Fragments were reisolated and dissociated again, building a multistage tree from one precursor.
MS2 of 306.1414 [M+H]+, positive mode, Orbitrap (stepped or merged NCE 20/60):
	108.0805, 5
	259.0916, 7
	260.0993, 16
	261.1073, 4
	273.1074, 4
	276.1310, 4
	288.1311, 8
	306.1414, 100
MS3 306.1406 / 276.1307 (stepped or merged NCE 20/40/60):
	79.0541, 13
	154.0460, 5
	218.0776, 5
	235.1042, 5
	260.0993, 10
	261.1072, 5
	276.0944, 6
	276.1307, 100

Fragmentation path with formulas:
C16H18F2N3O+, minus CH2O gives C15H16F2N3+
Assigned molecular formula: C16H17F2N3O. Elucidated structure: Cc1nc(Nc2ccc(F)cc2F)cc(C2CCOCC2)n1.
